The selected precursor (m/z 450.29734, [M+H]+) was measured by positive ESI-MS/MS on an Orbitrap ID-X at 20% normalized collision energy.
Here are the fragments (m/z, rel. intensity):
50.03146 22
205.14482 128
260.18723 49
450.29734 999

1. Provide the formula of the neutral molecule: C25H35N7O
2. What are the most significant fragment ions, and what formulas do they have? 260.18723 C14H22N5+, 205.14482 C11H17N4+
3. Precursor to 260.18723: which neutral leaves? C11H14N2O
4. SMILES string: C1CN(CC(=O)N2CCN(c3ccccc3)CC2)CCN1c1nc(C)cc(N2CCCC2)n1
